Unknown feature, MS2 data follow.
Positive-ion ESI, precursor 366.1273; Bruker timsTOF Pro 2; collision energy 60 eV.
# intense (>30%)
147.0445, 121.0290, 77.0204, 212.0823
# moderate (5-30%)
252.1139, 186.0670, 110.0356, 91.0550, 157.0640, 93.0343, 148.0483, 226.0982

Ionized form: [M+H]+. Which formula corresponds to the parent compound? C17H17F2N3O4. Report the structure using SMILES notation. CC(C)(C(=O)O)n1ccc(NC(=O)c2ccc(OC3CC3(F)F)cc2)n1.
